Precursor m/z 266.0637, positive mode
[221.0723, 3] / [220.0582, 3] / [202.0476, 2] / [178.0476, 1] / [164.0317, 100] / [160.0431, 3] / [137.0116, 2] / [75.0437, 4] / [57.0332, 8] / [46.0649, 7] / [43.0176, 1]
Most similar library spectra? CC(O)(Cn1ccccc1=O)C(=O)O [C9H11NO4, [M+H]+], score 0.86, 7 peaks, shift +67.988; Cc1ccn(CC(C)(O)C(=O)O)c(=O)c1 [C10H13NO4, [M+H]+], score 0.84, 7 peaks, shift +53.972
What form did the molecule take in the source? [M+H]+
Possible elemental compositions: C10H10F3NO4 (+0.9 ppm), C6H15ClF2N3O2P (+2.2 ppm), C8H15N3O3S2 (+3.5 ppm), C5H11ClF3N5O2 (+4.1 ppm); 14 CHNOPSFCl formulas within 5 ppm
Which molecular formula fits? C10H10F3NO4
RDB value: 5
What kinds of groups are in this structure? carboxylic acid, alcohol, pyridine, trifluoromethyl
Report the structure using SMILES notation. CC(O)(Cn1cc(C(F)(F)F)ccc1=O)C(=O)O
Instrument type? Orbitrap ID-X
Which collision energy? NCE 60%
